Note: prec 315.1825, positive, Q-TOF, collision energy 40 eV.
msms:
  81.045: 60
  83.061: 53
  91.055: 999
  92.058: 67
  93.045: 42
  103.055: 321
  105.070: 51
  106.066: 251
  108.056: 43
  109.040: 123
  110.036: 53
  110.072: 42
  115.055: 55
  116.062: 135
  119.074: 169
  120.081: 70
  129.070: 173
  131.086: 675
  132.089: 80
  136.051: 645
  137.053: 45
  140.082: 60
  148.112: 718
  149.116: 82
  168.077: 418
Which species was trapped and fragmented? [M+H]+. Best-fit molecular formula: C17H22N4O2. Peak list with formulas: 168.077 C7H10N3O2+; 148.112 C10H14N+; 136.051 C6H6N3O+; 131.086 C10H11+; 129.070 C10H9+; 119.074 C8H9N+; 103.055 C8H7+; 91.055 C7H7+. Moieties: methoxy; urea; benzene ring; pyrazole. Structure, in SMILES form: COCCn1cc(NC(=O)NCC2(c3ccccc3)CC2)cn1.
